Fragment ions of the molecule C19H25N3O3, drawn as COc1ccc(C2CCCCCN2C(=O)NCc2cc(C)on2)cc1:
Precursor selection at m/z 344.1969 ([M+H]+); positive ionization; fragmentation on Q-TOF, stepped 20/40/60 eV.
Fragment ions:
strong (>30%): 113.0718 121.0656 232.1338
medium (5-30%): 84.0446 91.0548 96.0451 98.0971 135.0446 147.0810 236.1403
weak (<5%): 77.0388 139.0510
Collision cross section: 182.8
